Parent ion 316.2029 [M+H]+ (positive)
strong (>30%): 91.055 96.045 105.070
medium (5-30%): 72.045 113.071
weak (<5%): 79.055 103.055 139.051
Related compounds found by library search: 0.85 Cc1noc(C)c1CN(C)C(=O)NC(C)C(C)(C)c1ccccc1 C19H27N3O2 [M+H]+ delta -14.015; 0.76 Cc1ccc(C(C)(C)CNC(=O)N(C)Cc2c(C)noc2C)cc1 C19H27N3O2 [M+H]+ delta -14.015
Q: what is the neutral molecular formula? C18H25N3O2
Precursor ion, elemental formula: C18H26N3O2+
Putative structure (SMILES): Cc1cc(CNC(=O)NCC(Cc2ccccc2)C(C)C)on1
Assigned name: 1-(2-benzyl-3-methylbutyl)-3-[(3-methyl-1,2-oxazol-5-yl)methyl]urea
Instrument: Bruker timsTOF Pro 2
Energy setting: 40 eV
Collision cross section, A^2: 173.8
